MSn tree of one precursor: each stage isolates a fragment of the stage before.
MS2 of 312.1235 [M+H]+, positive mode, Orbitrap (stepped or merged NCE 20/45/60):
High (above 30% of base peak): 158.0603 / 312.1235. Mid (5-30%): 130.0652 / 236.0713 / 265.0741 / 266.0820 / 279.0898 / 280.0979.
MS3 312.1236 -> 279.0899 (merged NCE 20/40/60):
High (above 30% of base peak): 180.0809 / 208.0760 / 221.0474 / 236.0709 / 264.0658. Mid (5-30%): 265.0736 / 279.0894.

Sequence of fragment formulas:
C18H18NO4+ -(CH5O)-> C17H13NO3+
{"formula": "C18H17NO4", "smiles": "COc1cc(OC)c(C=C2C(=O)Nc3ccccc32)c(OC)c1"}
